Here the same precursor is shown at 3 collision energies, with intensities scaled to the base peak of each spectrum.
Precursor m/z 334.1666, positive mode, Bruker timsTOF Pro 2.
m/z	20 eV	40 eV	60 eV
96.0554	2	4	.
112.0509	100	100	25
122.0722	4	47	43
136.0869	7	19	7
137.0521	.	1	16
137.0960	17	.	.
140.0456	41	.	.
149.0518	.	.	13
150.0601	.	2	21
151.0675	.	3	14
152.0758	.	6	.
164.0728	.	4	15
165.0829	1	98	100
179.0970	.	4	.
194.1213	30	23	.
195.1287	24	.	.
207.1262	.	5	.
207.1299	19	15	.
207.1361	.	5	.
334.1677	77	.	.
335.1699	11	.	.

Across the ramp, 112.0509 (C4H6N3O+) is the base peak at the low end and 165.0829 (C9H10FN2+) at the high end.
- State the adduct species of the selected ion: [M+H]+
- Exercise: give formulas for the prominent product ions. 207.1299 C12H16FN2+; 195.1287 C11H16FN2+; 194.1213 C11H15FN2+; 165.0829 C9H10FN2+; 151.0675 C8H8FN2+; 150.0601 C8H7FN2+; 149.0518 C8H6FN2+; 140.0456 C5H6N3O2+
- What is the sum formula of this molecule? C16H20FN5O2
- Structure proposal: CCCN1CCN(C(=O)Cn2ncn(C)c2=O)c2cc(F)ccc21
